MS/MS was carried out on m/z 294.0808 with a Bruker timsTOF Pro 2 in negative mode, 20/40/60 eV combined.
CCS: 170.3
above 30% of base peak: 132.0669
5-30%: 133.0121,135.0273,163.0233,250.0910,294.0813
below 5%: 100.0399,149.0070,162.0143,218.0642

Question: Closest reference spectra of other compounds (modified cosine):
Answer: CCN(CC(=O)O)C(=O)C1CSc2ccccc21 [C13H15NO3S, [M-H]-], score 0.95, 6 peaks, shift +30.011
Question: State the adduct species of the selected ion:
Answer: [M-H]-
Question: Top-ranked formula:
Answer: C14H17NO4S
Question: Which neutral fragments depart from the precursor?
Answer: CO2 (carbon dioxide) to 250.0910
Question: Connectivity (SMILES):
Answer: C(COC)N(CC(=O)O)C(=O)C1CSc2ccccc21
